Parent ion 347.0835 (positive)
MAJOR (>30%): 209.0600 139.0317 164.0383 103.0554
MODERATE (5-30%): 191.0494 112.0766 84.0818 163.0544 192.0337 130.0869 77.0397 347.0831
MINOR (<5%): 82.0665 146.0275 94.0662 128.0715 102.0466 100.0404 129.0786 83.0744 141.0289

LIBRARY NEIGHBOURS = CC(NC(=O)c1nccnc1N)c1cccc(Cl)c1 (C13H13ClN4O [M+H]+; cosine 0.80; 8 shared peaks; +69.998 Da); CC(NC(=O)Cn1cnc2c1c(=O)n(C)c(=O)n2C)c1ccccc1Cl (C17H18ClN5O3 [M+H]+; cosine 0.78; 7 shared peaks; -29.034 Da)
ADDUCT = [M+H]+
FORMULA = C14H19ClN2O4S
PRECURSOR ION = C14H20ClN2O4S+
SMILES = CC(NS(=O)(=O)N1CCC(C(=O)O)CC1)c1cccc(Cl)c1
NAME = 1-{[(1R)-1-(3-chlorophenyl)ethyl]sulfamoyl}piperidine-4-carboxylic acid
INSTRUMENT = Bruker timsTOF Pro 2
COLLISION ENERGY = stepped 20/40/60 eV
CCS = 169.3
